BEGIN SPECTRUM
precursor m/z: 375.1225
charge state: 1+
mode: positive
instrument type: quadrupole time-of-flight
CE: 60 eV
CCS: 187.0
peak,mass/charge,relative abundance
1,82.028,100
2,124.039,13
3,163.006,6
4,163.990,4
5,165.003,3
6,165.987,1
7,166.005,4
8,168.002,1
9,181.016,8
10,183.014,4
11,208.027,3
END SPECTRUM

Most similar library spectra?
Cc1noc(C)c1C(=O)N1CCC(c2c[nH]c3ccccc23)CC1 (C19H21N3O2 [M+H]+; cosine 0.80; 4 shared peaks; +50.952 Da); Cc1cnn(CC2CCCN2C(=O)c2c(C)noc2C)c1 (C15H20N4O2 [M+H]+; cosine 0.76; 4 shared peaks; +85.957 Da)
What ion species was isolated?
[M+H]+
What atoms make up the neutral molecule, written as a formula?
C18H19ClN4O3
Moieties:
amide, benzene ring, pyrimidine, aryl chloride
Output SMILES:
CCCN(Cc1nc2cc(Cl)ccc2c(=O)[nH]1)C(=O)c1c(C)noc1C
